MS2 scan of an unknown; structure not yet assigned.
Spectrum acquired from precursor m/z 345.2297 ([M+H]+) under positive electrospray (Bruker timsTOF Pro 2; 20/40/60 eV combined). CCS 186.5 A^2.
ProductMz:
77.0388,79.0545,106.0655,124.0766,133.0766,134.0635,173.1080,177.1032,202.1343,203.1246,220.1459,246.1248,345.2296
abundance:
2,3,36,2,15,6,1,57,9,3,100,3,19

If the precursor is [M+H]+, then M = 345.2297 - 1.0073 = 344.2224 Da.
Candidates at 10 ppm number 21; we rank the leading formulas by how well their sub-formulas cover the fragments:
C19H28N4O2 +3.5 ppm, 96%
C12H25FN10O +8.0 ppm, 92%
C14H29ClN8 +6.0 ppm, 84%
Most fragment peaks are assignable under C19H28N4O2, so it is kept (+3.5 ppm, RDBE 8).
Assign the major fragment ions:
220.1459 C12H18N3O+, loss of C7H11NO
202.1343 C12H16N3+, loss of C7H13NO2
177.1032 C10H13N2O+, loss of C9H16N2O
133.0766 C8H9N2+, loss of C11H20N2O2
106.0655 C7H8N+, loss of C12H21N3O2
Verdict: N1(C(=O)c2cc(CC)ccn2)CCN(C(=O)NC2CCCCC2)CC1 (formula C19H28N4O2).
